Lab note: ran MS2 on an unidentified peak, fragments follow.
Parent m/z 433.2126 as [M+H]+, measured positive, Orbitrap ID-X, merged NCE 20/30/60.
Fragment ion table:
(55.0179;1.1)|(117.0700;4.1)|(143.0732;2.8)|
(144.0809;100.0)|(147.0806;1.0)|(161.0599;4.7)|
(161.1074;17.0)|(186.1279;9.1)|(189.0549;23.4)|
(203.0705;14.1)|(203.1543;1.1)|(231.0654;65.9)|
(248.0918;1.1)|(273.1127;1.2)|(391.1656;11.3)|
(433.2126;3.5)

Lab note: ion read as [M+H]+, so M = 433.2126 - 1.0073 = 432.2053 Da.
Exam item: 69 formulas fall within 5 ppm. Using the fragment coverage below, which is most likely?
C18H30ClFN6O3 +0.3 ppm, 85%
C26H28N2O4 +1.0 ppm, 100%
C21H31F3N2O2S -1.2 ppm, 96%
C24H30F2N2OS +1.5 ppm, 98%
C23H29FN2O5 -1.7 ppm, 96%
Equal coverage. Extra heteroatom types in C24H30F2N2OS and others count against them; C26H28N2O4 stands (+1.0 ppm, RDBE 14).
Annotated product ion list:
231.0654 C13H11O4+, loss of C13H18N2
203.0705 C12H11O3+, loss of C14H18N2O
189.0549 C11H9O3+, loss of C15H20N2O
161.1074 C10H13N2+, loss of C16H16O4
144.0809 C10H10N+, loss of C16H19NO4
Compound: Cc1cc(=O)oc2cc(OC(C)C)c(CCC(=O)NCCc3c[nH]c4ccccc34)cc12; Formula: C26H28N2O4
